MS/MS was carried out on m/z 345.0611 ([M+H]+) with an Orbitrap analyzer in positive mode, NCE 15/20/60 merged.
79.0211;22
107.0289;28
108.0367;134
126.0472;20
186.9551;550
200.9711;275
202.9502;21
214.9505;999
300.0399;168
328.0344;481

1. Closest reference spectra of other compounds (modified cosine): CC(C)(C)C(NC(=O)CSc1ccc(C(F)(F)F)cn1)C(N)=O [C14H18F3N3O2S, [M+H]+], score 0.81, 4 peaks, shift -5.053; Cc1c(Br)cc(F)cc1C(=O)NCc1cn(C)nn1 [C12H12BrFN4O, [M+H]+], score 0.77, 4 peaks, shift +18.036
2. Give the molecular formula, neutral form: C14H18BrFN2O2
3. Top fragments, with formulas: 328.0344 C14H16BrFNO2+, 300.0399 C13H16BrFNO+, 214.9505 C8H5BrFO+, 186.9551 C7H5BrF+, 108.0367 C7H5F+
4. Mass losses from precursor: H3N (ammonia) to 328.0344, CH3NO (formamide (or NH3 + CO)) to 300.0399
5. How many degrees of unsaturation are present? 6
6. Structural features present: amide, benzene ring, aryl fluoride, aryl bromide
7. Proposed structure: Cc1c(Br)cc(F)cc1C(=O)N(CC(N)=O)CC(C)C
